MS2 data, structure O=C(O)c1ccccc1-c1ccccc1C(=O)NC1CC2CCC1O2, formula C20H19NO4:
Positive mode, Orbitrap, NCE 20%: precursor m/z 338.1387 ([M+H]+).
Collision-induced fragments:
strong (30-100%) at m/z 320.1281 [C20H18NO3+] 181.0648 [C13H9O+].
medium (5-30%) at m/z 225.0548 [C14H9O3+].
weak (0-5%) at m/z 114.0913 [C6H12NO+] 97.0647 [C6H9O+] 79.0542 [C6H7+].
